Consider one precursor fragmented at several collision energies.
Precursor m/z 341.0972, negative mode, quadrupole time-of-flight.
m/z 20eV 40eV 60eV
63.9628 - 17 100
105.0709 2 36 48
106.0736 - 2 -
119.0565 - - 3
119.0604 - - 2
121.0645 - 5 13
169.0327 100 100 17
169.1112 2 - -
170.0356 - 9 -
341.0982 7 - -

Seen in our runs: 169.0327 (C8H9O2S-) tops the low-energy scan, 63.9628 (O2S-) tops the high-energy scan.
Precursor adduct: [M-H]-
Note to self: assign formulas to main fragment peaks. 169.0327 C8H9O2S-; 105.0709 C8H9-; 63.9628 O2S-
Formula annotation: C18H18N2O3S
What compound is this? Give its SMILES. n1oc(-c2ccccc2)c(NS(=O)(=O)c2ccc(C)c(C)c2)c1C
